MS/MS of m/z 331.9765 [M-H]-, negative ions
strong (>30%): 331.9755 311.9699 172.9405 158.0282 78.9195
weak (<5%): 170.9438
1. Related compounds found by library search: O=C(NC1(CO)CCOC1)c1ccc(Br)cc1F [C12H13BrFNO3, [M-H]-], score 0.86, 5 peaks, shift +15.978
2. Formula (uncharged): C12H13BrFNO2S
3. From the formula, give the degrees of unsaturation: 6
4. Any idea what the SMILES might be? O=C(NCC1(O)CCSC1)c1cc(Br)ccc1F
5. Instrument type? Bruker timsTOF Pro 2
6. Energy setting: stepped 20/40/60 eV
7. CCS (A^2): 165.1
